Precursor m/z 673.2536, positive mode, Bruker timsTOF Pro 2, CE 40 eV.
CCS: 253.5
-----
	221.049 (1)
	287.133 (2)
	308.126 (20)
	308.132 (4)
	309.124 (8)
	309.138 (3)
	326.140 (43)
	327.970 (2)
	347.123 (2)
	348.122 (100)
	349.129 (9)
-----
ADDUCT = [2M+Na]+
FORMULA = C19H19NO4
SMILES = COc1cc(NC(=O)C2CC2c2cccc(C)c2)ccc1C(=O)O
